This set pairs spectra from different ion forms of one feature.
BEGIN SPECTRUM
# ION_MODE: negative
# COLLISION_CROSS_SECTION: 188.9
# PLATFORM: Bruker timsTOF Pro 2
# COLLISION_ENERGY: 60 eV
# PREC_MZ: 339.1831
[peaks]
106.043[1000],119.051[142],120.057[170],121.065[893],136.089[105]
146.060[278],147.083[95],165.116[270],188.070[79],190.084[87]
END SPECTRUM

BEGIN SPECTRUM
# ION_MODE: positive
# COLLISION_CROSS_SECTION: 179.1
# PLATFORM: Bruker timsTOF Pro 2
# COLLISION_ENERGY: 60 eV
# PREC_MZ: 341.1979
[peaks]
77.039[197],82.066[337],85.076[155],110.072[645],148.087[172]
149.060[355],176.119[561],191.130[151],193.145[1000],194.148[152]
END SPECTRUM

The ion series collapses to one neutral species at 340.1904 from 339.1831 as [M-H]-, 340.1906 from 341.1979 as [M+H]+.
Formula: C19H24N4O2
Fragments: from the [M+H]+ precursor, 193.145 C10H17N4+, 176.119 C10H14N3+, 149.060 C9H9O2+, 110.072 C5H8N3+, 82.066 C5H8N+
Name: 4-ethyl-2-(4-{5H,6H,7H-pyrrolo[2,1-c][1,2,4]triazol-3-yl}piperidine-1-carbonyl)phenol
Smiles: CCc1ccc(O)c(C(=O)N2CCC(c3nnc4n3CCC4)CC2)c1
